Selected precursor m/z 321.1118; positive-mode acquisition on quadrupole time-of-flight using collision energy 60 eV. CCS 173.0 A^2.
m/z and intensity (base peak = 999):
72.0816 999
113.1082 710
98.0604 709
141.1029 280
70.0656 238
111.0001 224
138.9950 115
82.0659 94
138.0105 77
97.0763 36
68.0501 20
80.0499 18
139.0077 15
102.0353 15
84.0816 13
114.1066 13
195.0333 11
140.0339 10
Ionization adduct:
[M+H]+
What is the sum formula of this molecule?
C15H17ClN4O2
Molecule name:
3-({[5-(3-chlorophenyl)-1,2,4-oxadiazol-3-yl]methyl}(methyl)amino)-1-methylpyrrolidin-2-one
Canonical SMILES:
CN1CCC(N(C)Cc2noc(-c3cccc(Cl)c3)n2)C1=O
